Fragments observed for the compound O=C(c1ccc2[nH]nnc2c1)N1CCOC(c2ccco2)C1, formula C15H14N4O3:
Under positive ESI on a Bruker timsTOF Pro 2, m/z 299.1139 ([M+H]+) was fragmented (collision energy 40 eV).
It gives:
118.029 100
90.034 44
146.035 38
116.051 8
128.062 6
129.070 5
89.039 3
127.055 3
CCS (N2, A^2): 169.4
